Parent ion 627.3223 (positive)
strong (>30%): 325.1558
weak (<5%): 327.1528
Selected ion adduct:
[2M+Na]+
Predicted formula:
C14H26N2O3S
MS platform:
Bruker timsTOF Pro 2
Energy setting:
40 eV
CCS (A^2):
248.0
